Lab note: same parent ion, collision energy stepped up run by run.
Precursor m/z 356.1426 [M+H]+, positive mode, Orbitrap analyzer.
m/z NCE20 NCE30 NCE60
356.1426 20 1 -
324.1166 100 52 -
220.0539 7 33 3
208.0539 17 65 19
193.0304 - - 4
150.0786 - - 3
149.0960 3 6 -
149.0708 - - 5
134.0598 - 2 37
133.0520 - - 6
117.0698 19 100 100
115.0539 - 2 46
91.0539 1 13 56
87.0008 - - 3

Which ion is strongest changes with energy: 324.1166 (C18H18N3OS+) at the low end, 117.0698 (C9H9+) at the high end.
Give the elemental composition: C19H21N3O2S. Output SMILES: COc1ccc(-c2nc(SCC(Cc3ccccc3)OC)n[nH]2)cc1.
